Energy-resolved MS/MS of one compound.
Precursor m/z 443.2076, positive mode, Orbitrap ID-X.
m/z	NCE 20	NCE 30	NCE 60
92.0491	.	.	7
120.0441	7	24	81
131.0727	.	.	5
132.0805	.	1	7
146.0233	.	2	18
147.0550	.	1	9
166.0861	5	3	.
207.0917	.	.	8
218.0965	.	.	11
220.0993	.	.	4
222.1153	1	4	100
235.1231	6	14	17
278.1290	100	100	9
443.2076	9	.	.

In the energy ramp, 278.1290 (C17H16N3O+) starts as the base peak and 222.1153 (C15H14N2+) ends as it.
{"adduct": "[M+H]+", "fragments": "278.1290 C17H16N3O+; 235.1231 C16H15N2+; 222.1153 C15H14N2+; 218.0965 C16H12N+; 146.0233 C8H4NO2+; 120.0441 C7H6NO+", "formula": "C26H26N4O3", "name": "ETHYL 2-({[2-(1-METHYL-1H-INDOL-3-YL)-2-(PYRIDIN-3-YL)ETHYL]CARBAMOYL}AMINO)BENZOATE", "smiles": "CCOC(=O)c1ccccc1NC(=O)NCC(c1cccnc1)c1cn(C)c2ccccc12"}
